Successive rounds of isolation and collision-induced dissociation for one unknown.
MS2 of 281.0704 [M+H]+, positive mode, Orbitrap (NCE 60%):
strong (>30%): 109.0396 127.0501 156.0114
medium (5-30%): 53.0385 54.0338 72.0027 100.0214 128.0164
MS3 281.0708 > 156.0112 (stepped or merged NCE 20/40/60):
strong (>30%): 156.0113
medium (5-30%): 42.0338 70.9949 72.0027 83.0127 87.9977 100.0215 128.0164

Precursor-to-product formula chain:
C11H13N4O3S+ -(C5H7N3O)-> C6H6NO2S+
What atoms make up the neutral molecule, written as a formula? C11H12N4O3S. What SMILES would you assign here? O=C(NCc1nc(C)c(C(=O)O)s1)c1cc(C)[nH]n1.
